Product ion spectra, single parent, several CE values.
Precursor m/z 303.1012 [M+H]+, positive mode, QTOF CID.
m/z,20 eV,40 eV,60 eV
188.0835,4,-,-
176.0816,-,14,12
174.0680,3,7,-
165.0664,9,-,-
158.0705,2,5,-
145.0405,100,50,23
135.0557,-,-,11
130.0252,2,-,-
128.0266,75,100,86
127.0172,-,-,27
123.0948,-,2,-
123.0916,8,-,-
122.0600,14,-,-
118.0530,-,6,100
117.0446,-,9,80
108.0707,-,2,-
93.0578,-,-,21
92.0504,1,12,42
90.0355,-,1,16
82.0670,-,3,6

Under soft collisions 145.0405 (C8H5N2O+) leads; under hard collisions 118.0530 (C7H6N2+) leads.
- Assign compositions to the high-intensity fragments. 176.0816 C9H10N3O+, 145.0405 C8H5N2O+, 135.0557 C7H7N2O+, 128.0266 C6H7ClN+, 118.0530 C7H6N2+, 117.0446 C7H5N2+, 93.0578 C6H7N+, 92.0504 C6H6N+
- Top-ranked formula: C15H15ClN4O
- Output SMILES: CN(Cc1cc(Cl)cn1C)C(=O)c1ccc2[nH]cnc2c1
